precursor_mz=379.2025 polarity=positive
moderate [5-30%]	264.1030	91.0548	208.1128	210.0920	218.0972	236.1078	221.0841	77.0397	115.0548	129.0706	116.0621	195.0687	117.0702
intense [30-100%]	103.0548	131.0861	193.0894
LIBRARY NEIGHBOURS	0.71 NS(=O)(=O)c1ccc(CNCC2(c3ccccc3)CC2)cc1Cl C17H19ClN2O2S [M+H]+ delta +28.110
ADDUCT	[M+H]+
FORMULA	C23H26N2O3
FRAGMENTS	264.1030 C17H14NO2+; 193.0894 C14H11N+; 131.0861 C10H11+; 103.0548 C8H7+; 91.0548 C7H7+
GROUPS	amide, benzene ring, morpholine
SMILES	Cc1ccc(C(=O)N2CCOCC2)cc1NC(=O)C1(c2ccccc2)CCC1
INSTRUMENT	Bruker timsTOF Pro 2
COLLISION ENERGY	60 eV
CCS	196.7
